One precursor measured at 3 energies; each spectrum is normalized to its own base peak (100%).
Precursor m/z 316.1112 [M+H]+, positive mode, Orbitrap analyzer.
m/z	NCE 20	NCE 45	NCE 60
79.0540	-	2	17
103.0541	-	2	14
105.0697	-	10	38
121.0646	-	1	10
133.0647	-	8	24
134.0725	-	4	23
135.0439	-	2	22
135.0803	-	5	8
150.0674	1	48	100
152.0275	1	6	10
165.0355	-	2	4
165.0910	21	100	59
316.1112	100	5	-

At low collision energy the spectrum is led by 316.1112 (C16H18N3O2S+); at high energy, 150.0674 (C9H10O2+) takes over.
fragments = 165.0910 C10H13O2+, 152.0275 C6H6N3S+, 150.0674 C9H10O2+, 135.0439 C8H7O2+, 134.0725 C9H10O+, 133.0647 C9H9O+, 121.0646 C8H9O+, 105.0697 C8H9+
formula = C16H17N3O2S
smiles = COc1ccc(CCNc2ncnc3sccc23)cc1OC
